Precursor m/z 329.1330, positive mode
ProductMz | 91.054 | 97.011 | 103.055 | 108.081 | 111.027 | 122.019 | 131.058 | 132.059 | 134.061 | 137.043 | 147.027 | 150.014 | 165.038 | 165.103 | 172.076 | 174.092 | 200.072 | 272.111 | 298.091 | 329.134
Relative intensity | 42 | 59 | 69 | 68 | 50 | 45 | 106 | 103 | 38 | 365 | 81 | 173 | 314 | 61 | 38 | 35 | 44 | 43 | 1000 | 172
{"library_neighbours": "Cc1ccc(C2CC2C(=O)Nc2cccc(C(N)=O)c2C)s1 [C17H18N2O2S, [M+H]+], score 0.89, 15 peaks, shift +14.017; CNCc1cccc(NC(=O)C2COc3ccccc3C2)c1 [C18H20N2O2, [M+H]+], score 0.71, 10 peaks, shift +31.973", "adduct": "[M+H]+", "candidate_formulas": "C18H20N2O2S (+3.6 ppm), C8H18F2N8O2S (+4.8 ppm), C10H17ClN10O (-5.5 ppm), C12H23Cl2FN4O (+7.4 ppm), C17H19F3O3 (-8.9 ppm); 57 CHNOPSFCl formulas within 10 ppm", "formula": "C18H20N2O2S", "fragments": "298.091 C17H16NO2S+; 165.038 C9H9OS+; 150.014 C8H6OS+; 147.027 C9H7S+; 137.043 C8H9S+", "name": "N,2-dimethyl-3-[2-(5-methylthiophen-2-yl)cyclopropaneamido]benzamide", "smiles": "CNC(=O)c1cccc(NC(=O)C2CC2c2ccc(C)s2)c1C", "instrument": "Bruker timsTOF Pro 2", "collision_energy": "stepped 20/40/60 eV", "ccs": "181.2"}
